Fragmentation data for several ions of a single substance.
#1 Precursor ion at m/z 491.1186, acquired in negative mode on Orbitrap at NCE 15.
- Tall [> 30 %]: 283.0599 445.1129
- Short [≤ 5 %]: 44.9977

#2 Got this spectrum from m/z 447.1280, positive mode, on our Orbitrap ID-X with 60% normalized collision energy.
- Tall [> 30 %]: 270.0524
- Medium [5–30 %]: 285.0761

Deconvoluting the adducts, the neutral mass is 446.1204 from 491.1186 as [M+HCOO]-; 446.1207 from 447.1280 as [M+H]+.
Elemental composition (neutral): C22H22O10
Q: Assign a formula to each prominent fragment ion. from the [M+H]+ precursor, 285.0761 C16H13O5+; 270.0524 C15H10O5+
What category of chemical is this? Flavonoids
Structure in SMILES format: COc1c(OC2OC(CO)C(O)C(O)C2O)cc2oc(-c3ccccc3)cc(=O)c2c1O
Can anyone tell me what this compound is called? Oroxylin 7-O-glucoside
